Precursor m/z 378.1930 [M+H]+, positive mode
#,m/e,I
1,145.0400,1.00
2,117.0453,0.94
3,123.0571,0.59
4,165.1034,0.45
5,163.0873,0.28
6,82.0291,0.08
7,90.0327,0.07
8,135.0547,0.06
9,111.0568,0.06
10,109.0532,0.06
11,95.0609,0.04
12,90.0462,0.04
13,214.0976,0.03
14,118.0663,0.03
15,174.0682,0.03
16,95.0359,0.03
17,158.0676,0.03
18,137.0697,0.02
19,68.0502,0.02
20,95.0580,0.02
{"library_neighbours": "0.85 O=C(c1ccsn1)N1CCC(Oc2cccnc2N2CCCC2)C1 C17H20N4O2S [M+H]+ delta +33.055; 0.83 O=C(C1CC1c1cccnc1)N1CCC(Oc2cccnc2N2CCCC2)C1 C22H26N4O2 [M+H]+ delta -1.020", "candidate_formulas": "C21H23N5O2 (+1.5 ppm), C11H30ClFN7O2P (-3.7 ppm), C18H27N5O2S (-7.5 ppm); 61 CHNOPSFCl formulas within 10 ppm", "formula": "C21H23N5O2", "smiles": "O=C(c1ccn2cncc2c1)N1CCC(Oc2cccnc2N2CCCC2)C1", "instrument": "Bruker timsTOF Pro 2", "collision_energy": "60 eV", "ccs": "188.6"}
